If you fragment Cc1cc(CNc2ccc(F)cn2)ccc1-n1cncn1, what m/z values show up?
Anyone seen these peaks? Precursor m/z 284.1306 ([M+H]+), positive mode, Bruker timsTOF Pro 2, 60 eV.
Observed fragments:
> 30 %: [91.054, 117.058, 118.065]
5–30 %: [65.039, 89.039, 90.047, 96.024, 102.034, 116.050]
≤ 5 %: [78.046]
Collision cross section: 167.6
